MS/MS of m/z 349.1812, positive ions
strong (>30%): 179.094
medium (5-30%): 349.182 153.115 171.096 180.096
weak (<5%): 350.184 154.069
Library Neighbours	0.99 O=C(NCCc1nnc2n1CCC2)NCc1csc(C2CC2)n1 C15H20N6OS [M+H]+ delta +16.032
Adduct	[M+H]+
Neutral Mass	348.1732
Formula	C16H24N6OS
Fragments	179.094 C8H11N4O+; 171.096 C8H15N2S+; 153.115 C7H13N4+
Smiles	CC(C)(C)c1nc(CNC(=O)NCCc2nnc3n2CCC3)cs1
Name	3-[(2-tert-butyl-1,3-thiazol-4-yl)methyl]-1-(2-{5H,6H,7H-pyrrolo[2,1-c][1,2,4]triazol-3-yl}ethyl)urea
Instrument	Bruker timsTOF Pro 2
Collision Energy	20 eV
Ccs	186.6
